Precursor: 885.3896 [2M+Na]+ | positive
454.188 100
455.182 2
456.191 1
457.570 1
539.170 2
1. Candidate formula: C21H29N5O3S
2. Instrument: Bruker timsTOF Pro 2
3. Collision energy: 20 eV
4. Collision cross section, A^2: 288.4
